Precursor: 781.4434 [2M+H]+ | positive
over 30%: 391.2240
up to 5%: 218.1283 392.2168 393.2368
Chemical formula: C22H26N6O
SMILES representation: Cn1cc(-c2ccccc2)c(NC(=O)NCc2ccnc(N3CCCCC3)c2)n1
Which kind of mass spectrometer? Bruker timsTOF Pro 2
Energy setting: 40 eV
Collision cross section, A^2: 280.8
